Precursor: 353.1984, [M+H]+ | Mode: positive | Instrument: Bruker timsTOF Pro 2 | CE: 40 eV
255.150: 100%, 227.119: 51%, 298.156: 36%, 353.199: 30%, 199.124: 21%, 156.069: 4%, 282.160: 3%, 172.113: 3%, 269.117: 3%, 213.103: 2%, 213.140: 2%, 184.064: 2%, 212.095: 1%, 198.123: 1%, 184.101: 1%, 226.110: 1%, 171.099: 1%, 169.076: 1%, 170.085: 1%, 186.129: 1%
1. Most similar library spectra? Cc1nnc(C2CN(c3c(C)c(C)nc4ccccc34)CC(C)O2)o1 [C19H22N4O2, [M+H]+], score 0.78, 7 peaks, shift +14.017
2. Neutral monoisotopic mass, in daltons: 352.1899
3. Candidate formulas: C15H27F3N4S (+0.8 ppm), C17H33FO2S2 (+1.5 ppm), C20H24N4O2 (+3.4 ppm), C15H22F2N8 (-6.9 ppm); 37 CHNOPSFCl formulas within 10 ppm
4. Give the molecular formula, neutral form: C20H24N4O2
5. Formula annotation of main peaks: 255.150 C16H19N2O+, 227.119 C14H15N2O+, 199.124 C13H15N2+, 156.069 C10H8N2+
6. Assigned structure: CCCc1ccc2nccc(N3CCOC(c4nnc(CC)o4)C3)c2c1
